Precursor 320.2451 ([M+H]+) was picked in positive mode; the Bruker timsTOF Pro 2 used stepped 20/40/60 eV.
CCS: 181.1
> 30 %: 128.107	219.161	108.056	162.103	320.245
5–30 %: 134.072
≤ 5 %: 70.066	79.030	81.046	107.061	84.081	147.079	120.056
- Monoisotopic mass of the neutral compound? 319.2372
- What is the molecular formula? C17H29N5O
- Main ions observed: 219.161 C12H19N4+, 162.103 C9H12N3+, 134.072 C7H8N3+, 128.107 C7H14NO+, 108.056 C5H6N3+, 79.030 C4H3N2+, 70.066 C4H8N+
- Any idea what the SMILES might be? CC1COCCN1CCN(C)C1CCN(c2cnccn2)CC1
